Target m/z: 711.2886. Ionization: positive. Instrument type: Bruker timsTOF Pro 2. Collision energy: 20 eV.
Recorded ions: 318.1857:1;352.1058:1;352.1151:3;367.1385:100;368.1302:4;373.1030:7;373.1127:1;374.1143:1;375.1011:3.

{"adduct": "[2M+Na]+", "neutral_mass": "344.1485", "formula": "C17H20N4O4"}
